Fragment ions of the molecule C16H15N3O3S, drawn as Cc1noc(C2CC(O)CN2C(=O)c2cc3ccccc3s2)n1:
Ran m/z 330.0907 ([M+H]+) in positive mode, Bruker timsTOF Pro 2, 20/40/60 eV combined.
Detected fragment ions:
{"mz_values": [68.050, 89.039, 133.012, 161.006, 163.003, 246.058, 330.091], "intensity_values": [2, 16, 22, 100, 6, 2, 4], "assignment": ["C4H6N+", "", "C8H5S+", "C9H5OS+", "", "C13H12NO2S+", "C16H16N3O3S+"]}
Collision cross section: 174.4
